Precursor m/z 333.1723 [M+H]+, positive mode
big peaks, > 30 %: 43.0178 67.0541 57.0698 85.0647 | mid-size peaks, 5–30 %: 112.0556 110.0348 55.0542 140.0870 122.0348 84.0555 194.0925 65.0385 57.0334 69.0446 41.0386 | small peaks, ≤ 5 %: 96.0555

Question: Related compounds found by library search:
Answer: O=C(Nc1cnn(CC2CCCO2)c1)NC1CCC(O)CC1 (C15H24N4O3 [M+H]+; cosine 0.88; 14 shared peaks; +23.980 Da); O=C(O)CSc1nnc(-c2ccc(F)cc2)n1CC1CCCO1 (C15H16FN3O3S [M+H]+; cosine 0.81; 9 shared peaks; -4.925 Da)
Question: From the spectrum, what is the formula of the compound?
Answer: C17H21FN4O2
Question: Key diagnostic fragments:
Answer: 57.0698 = butyl cation
Question: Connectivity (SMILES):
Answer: CCc1ccc(NC(=O)Nc2cnn(CC3CCCO3)c2)cc1F
Question: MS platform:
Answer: Orbitrap ID-X
Question: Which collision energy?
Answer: 60% (normalized)
